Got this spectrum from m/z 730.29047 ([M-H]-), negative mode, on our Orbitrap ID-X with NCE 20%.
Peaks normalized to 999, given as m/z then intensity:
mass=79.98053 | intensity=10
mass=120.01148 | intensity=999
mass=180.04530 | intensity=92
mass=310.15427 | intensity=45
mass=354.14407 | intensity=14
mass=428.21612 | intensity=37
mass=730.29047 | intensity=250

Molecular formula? C35H46FN5O9S
Groups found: amide, lactam, sulfonamide, carbamate, benzene ring, pyrrolidine, aryl fluoride
Structure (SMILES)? CC(C)(C)OC(=O)NC1CCCCCC=CC2CC2(C(=O)NS(=O)(=O)C2CC2)NC(=O)C2CC(OC(=O)N3Cc4cccc(F)c4C3)CN2C1=O
Putative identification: Danoprevir
